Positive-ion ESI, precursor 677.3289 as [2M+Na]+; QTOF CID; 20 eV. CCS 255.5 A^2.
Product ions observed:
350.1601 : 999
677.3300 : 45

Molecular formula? C17H21N5O2. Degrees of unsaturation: 10.
